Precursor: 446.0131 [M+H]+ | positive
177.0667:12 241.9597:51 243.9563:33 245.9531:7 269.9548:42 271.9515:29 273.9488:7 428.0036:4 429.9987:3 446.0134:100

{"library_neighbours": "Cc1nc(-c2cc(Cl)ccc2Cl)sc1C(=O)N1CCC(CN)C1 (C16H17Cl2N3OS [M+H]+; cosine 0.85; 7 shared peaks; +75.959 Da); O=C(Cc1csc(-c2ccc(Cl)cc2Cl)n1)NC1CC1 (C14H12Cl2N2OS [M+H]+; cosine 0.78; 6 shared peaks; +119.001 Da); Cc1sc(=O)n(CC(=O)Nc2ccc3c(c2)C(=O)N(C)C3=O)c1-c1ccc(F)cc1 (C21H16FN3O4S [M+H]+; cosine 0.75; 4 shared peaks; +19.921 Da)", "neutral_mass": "445.0055", "candidate_formulas": "C20H13Cl2N3O3S (+0.8 ppm), C14H8ClF3N7O3P (-1.9 ppm), C18H9ClFN5O4S (+2.3 ppm), C13H11F3NO11P (+8.2 ppm), C19H12Cl2F3NO4 (-8.4 ppm); 321 CHNOPSFCl formulas within 10 ppm", "formula": "C20H13Cl2N3O3S", "fragments": "269.9548 C11H6Cl2NOS+; 241.9597 C10H6Cl2NS+; 177.0667 C9H9N2O2+", "groups": "amide, imide, benzene ring, thiazole, aryl chloride", "smiles": "CN1C(=O)c2ccc(NC(=O)Cc3csc(-c4c(Cl)cccc4Cl)n3)cc2C1=O", "instrument": "Bruker timsTOF Pro 2", "collision_energy": "20 eV", "ccs": "207.8"}
